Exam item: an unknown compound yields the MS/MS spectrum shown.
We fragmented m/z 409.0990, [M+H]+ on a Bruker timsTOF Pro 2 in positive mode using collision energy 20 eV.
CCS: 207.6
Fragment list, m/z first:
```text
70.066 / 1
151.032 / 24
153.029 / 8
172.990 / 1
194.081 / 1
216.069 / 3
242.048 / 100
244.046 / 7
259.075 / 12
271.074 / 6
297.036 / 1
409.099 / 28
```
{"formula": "C19H21ClN2O4S", "smiles": "Cc1oc(C(=O)NC2CC2c2cccc(Cl)c2)cc1S(=O)(=O)N1CCCC1"}
